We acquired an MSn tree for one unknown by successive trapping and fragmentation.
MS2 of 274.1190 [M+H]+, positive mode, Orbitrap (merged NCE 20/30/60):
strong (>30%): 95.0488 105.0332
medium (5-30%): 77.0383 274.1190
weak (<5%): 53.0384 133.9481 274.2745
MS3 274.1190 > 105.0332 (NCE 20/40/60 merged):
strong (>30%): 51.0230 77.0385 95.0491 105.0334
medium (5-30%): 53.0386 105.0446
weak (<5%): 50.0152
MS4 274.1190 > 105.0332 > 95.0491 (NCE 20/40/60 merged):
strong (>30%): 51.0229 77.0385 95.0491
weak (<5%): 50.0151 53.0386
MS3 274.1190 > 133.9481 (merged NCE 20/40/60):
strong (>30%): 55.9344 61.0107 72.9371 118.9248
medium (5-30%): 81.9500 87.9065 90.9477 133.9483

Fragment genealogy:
C14H16N3O3+ -(C7H11N3O2)-> C7H5O+
formula	C14H15N3O3
smiles	O=C(c1ccccc1)N1CCC(c2n[nH]c(=O)o2)CC1
